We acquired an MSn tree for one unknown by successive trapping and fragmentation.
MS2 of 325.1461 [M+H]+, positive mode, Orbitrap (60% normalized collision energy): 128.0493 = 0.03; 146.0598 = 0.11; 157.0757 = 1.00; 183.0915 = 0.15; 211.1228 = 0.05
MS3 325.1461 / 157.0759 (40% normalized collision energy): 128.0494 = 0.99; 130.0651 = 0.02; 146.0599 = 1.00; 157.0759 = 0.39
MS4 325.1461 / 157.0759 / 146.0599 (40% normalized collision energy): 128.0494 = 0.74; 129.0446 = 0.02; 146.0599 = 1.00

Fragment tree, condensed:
C18H18FN4O+, minus C8H9FN2O gives C10H9N2+
Empirical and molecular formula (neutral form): C18H17FN4O. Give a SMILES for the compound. Fc1cnc(OC2CCN(c3ccc4ccccc4n3)CC2)nc1.
